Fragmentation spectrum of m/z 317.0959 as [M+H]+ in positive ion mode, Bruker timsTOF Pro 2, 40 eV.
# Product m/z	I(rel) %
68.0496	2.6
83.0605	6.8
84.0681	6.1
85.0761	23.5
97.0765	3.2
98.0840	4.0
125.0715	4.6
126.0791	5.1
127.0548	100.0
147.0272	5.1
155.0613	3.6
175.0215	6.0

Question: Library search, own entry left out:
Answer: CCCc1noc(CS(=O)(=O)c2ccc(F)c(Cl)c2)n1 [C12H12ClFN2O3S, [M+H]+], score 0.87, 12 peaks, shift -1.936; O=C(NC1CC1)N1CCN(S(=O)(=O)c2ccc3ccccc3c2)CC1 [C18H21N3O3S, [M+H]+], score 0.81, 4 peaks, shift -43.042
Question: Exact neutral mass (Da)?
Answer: 316.0882
Question: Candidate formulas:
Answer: C16H16N2O3S (+1.5 ppm), C14H21O4PS (-3.8 ppm), C9H19ClFN4O3P (+6.0 ppm), C9H21N2O6PS (+9.0 ppm); 63 CHNOPSFCl formulas within 10 ppm
Question: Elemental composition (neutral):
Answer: C16H16N2O3S
Question: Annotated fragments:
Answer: 127.0548 C10H7+, 85.0761 C4H9N2+, 83.0605 C4H7N2+
Question: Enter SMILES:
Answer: c1cc(S(=O)(=O)Cc2nc(CCC)no2)cc2ccccc12
